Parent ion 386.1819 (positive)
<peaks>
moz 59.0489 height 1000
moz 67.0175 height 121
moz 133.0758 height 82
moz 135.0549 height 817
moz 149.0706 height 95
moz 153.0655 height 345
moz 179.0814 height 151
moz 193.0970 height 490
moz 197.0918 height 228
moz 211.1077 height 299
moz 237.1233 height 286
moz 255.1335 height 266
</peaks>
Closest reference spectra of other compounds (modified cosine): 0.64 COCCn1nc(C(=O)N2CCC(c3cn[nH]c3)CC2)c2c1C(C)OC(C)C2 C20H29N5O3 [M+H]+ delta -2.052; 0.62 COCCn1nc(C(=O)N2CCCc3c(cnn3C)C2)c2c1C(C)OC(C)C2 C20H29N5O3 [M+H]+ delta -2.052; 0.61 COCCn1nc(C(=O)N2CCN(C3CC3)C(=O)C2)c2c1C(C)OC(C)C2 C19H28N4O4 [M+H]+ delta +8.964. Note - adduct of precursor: [M+H]+. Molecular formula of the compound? C19H23N5O4. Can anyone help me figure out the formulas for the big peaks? 237.1233 C12H17N2O3+, 211.1077 C10H15N2O3+, 197.0918 C9H13N2O3+, 193.0970 C10H13N2O2+, 179.0814 C9H11N2O2+, 153.0655 C7H9N2O2+, 135.0549 C7H7N2O+, 59.0489 C3H7O+. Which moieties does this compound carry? amide; lactam; methoxy; pyridine; pyrazole. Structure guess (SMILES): N1C(=O)CN(C(=O)c2nn(CCOC)c3c2CC(C)OC3C)c2ccncc21. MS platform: Orbitrap ID-X. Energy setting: NCE 60%.
